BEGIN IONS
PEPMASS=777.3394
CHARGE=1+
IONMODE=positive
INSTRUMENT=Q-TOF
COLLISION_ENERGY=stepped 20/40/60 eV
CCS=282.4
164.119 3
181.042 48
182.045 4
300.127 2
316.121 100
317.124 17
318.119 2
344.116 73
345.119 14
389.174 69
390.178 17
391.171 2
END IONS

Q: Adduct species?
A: [2M+H]+
Q: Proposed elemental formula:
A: C20H25ClN4O2
Q: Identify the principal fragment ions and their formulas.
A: 389.174 C20H26ClN4O2+, 344.116 C18H19ClN3O2+, 316.121 C17H19ClN3O+, 181.042 C10H10ClO+
Q: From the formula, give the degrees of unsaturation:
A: 10
Q: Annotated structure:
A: CC(C)c1ccc(C(=O)N2CCc3c(cnn3C)C2C(=O)N(C)C)cc1Cl
